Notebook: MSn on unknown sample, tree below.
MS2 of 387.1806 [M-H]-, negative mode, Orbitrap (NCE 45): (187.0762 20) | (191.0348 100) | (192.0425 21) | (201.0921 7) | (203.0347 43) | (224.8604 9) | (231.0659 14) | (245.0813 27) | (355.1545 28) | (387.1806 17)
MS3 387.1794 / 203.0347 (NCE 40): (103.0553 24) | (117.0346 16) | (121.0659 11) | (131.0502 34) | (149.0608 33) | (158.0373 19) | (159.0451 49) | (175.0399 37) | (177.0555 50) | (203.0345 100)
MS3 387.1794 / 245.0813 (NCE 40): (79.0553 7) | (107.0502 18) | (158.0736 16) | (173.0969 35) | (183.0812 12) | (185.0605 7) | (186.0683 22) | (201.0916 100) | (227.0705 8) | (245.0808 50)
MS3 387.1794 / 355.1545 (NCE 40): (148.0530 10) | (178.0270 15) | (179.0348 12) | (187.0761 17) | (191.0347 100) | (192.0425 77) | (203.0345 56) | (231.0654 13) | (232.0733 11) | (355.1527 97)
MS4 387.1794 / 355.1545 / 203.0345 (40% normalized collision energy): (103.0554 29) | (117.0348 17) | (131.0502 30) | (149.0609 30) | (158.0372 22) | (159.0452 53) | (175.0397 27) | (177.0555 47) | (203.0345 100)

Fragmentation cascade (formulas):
C22H27O6-, minus C8H14O2 gives C14H13O4-
C22H27O6-, minus CH4O gives C21H23O5-
FORMULA	C22H28O6
SMILES	C1OC(=O)c2c(O)c(CC=C(C)CCC=C(C)CCC(=O)O)c(OC)c(C)c21
NAME	Mycophenolic acid IV
